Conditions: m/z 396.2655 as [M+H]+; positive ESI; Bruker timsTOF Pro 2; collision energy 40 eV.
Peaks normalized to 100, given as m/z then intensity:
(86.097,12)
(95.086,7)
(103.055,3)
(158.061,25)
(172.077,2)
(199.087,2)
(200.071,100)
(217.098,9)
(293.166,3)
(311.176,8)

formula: C24H33N3O2
smiles: O=C(CCc1ncc(-c2ccccc2)o1)NCC1(N2CCCCC2)CCCCC1
name: 3-(5-phenyl-1,3-oxazol-2-yl)-N-{[1-(piperidin-1-yl)cyclohexyl]methyl}propanamide
